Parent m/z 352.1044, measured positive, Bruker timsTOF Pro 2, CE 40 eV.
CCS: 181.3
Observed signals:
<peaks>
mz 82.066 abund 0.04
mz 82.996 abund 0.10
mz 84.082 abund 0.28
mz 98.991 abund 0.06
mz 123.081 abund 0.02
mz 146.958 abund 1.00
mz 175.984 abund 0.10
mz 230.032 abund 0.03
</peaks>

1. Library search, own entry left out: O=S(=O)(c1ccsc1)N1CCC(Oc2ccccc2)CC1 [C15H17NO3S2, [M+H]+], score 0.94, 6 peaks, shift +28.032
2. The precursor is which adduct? [M+H]+
3. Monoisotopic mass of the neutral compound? 351.0963
4. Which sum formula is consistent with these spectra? C17H21NO3S2
5. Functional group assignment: sulfonamide, benzene ring, piperidine, thiophene
6. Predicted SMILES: C1CN(S(=O)(=O)c2ccsc2)CCC1Oc1cc(C)ccc1C
